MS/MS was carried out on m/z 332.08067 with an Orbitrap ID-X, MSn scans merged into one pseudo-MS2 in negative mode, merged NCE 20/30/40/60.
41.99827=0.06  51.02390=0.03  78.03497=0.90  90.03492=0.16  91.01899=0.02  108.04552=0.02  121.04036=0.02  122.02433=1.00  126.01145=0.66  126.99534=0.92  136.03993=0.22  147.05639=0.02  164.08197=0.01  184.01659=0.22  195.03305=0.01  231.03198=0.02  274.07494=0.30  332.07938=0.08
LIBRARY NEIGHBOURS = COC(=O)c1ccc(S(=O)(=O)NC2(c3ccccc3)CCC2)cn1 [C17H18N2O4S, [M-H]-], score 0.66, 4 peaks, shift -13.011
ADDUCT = [M-H]-
CANDIDATE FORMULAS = C16H16ClN3O3 (-0.2 ppm), C12H14F3N5OS (+2.5 ppm), C14H15N5O3S (-4.8 ppm); 32 CHNOPSFCl formulas within 5 ppm
FORMULA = C16H16ClN3O3
FRAGMENTS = 184.01659 C8H7ClNO2-, 126.99534 C6H4ClO-, 78.03497 C5H4N-
DIAGNOSTIC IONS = 41.99827 = cyanate
SMILES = O=C(COc1ccccc1Cl)NCCNC(=O)c1cccnc1
